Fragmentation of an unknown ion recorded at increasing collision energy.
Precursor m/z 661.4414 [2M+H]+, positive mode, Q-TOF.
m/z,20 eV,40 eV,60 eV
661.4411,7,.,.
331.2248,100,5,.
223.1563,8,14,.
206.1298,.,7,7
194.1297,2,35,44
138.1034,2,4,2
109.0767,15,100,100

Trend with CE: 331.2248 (C17H27N6O+) dominant early, 109.0767 (C6H9N2+) dominant late.
FRAGMENTS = 331.2248 C17H27N6O+; 223.1563 C11H19N4O+; 194.1297 C10H16N3O+; 109.0767 C6H9N2+
FORMULA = C17H26N6O
SMILES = Cc1n[nH]c(C)c1CNCC1CCC(=O)N(C)C1c1cnn(C)c1
